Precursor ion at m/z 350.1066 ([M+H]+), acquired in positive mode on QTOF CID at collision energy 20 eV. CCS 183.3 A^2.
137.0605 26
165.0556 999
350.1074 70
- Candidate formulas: C17H19NO5S (+2.7 ppm), C15H21F2NO2S2 (+3.3 ppm), C10H11F4N9O (-8.4 ppm); 83 CHNOPSFCl formulas within 10 ppm
- Formula: C17H19NO5S
- What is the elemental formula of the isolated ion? C17H20NO5S+
- Peak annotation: 165.0556 C9H9O3+
- IHD? 9
- Please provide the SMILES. c1ccccc1S(=O)(=O)CCNC(=O)c1cc(OC)cc(OC)c1
